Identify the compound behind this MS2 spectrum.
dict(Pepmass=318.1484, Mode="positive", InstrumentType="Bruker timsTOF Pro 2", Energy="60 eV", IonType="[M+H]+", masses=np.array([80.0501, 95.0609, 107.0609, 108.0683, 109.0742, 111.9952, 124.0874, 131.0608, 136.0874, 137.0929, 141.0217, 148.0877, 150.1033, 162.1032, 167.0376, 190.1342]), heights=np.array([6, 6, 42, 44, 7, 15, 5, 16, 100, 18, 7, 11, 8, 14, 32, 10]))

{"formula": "C16H20ClN5", "smiles": "Cc1cc(N2CCC(Nc3ncccc3Cl)CC2)nc(C)n1"}
